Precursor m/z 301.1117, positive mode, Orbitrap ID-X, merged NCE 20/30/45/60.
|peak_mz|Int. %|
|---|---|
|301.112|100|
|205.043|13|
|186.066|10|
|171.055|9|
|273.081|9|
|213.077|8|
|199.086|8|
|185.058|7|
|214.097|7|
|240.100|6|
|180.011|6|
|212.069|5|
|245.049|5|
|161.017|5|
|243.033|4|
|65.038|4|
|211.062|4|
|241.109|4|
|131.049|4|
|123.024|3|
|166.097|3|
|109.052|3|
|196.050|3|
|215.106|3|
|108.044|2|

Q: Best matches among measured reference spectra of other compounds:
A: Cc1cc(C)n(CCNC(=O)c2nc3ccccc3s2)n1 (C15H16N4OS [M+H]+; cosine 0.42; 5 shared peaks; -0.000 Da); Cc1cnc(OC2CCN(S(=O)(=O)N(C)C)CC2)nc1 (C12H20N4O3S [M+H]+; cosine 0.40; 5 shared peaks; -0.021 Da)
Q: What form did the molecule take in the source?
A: [M+H]+
Q: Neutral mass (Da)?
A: 300.1045
Q: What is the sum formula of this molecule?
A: C15H16N4OS
Q: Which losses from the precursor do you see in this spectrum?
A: C2H4 (ethylene) to 273.081
Q: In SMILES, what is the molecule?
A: CCOc1ccc(-c2ccc3nnc(SCC)n3n2)cc1
